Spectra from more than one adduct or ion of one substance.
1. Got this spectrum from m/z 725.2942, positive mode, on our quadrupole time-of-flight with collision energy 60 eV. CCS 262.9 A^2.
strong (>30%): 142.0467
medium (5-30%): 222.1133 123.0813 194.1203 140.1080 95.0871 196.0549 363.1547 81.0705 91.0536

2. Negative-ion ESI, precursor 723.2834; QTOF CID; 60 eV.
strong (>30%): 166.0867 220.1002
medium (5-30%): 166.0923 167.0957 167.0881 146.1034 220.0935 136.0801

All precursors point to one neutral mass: 362.1435 from 725.2942 as [2M+H]+; 362.1453 from 723.2834 as [2M-H]-.
1. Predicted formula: C19H20F2N2O3
2. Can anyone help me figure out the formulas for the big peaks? from the [2M+H]+ precursor, 142.0467 C7H6F2N+, 140.1080 C8H14NO+, 95.0871 C7H11+, 91.0536 C7H7+, 81.0705 C6H9+
3. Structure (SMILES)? C#CC(NC(=O)C1CC(=O)N(c2ccc(F)c(F)c2)C1)C1CCOCC1
